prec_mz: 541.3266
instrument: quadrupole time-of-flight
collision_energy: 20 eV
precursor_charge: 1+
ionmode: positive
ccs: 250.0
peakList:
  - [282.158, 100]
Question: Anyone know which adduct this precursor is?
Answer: [2M+Na]+
Question: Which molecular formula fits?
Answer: C15H21N3O
